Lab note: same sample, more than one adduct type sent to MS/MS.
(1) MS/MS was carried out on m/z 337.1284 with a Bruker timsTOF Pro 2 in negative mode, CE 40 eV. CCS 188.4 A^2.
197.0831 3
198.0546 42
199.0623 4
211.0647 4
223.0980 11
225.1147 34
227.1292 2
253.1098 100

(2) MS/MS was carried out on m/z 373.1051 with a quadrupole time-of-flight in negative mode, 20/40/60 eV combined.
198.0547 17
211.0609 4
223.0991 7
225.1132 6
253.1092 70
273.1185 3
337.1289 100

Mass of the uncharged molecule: 338.1357 from 337.1284 as [M-H]-; 338.1357 from 373.1051 as [M+Cl]-.
Q: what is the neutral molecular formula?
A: C16H17F3N4O
Q: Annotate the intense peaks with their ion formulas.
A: from the [M+Cl]- precursor, 337.1289 C16H16F3N4O-, 253.1092 C14H13N4O-, 225.1132 C13H13N4-, 223.0991 C13H11N4-, 211.0609 C11H7N4O-
Q: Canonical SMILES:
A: O=C(CC(F)(F)F)Nc1cccc(-c2nnc3n2CCCCC3)c1
